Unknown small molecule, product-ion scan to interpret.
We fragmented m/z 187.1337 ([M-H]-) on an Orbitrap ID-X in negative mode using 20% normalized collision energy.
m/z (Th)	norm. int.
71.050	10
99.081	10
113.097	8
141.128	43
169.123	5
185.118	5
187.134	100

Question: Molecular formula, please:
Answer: C10H20O3
Question: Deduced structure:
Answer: O=C(O)CCCC(O)CCCCC
Question: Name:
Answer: 5-hydroxydecanoic acid
